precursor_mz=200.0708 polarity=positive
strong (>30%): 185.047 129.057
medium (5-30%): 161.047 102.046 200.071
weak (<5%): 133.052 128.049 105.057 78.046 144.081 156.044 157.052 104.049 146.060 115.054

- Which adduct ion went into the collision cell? [M+H]+
- Neutral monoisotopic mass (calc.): 199.0633
- Candidate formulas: C12H9NO2 (+1.0 ppm), C7H12F3NS (-3.7 ppm), C9H10FNO3 (-4.8 ppm); 6 CHNOPSFCl formulas within 5 ppm
- Which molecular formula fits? C12H9NO2
- Which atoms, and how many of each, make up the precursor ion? C12H10NO2+
- 2D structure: COc1c2ccccc2nc2occc12
- Can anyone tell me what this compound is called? Dictamnine
- Typical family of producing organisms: Rutaceae
- Which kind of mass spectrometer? Orbitrap ID-X
- Energy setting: 60% (normalized)
